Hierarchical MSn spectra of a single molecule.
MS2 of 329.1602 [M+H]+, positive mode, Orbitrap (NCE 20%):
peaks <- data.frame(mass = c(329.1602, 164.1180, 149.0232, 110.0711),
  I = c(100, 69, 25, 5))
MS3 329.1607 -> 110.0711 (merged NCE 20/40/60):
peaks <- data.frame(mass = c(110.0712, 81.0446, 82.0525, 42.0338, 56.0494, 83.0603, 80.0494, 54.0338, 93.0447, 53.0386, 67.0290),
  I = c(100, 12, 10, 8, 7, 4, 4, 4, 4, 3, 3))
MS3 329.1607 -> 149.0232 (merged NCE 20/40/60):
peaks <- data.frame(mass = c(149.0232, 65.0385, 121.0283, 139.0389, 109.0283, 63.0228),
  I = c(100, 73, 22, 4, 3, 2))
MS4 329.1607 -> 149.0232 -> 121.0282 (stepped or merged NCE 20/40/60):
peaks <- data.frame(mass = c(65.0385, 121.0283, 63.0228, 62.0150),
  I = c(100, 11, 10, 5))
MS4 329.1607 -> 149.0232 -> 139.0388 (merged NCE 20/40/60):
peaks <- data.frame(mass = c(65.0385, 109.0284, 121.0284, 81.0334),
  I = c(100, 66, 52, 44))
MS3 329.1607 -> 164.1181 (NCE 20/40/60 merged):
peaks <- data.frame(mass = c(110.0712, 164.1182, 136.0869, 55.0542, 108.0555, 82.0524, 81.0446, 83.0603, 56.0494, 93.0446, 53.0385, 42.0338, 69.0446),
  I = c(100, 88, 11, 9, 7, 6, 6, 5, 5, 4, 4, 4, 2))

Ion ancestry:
C17H21N4O3+ -(C12H13NO3)-> C5H8N3+
C17H21N4O3+ -(C9H16N4)-> C8H5O3+ -(CO)-> C7H5O2+
C17H21N4O3+ -(C8H7NO3)-> C9H14N3+
{"formula": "C17H20N4O3", "smiles": "Cc1cc(N2CCC(NC(=O)c3ccc4c(c3)OCO4)CC2)n[nH]1"}
